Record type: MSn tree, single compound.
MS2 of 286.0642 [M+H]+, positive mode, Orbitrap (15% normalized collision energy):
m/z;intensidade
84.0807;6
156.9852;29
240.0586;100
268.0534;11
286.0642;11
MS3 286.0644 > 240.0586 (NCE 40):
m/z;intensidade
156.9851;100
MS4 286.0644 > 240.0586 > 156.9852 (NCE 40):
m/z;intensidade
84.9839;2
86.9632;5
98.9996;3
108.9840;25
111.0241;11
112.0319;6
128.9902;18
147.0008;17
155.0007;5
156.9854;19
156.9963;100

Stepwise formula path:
C13H14ClFNO3+ -(CH2O2)-> C12H12ClFNO+ -(C5H9N)-> C7H3ClFO+
Formula	C13H13ClFNO3
Smiles	C(=O)(O)C1(NC(=O)c2cccc(F)c2Cl)CCCC1
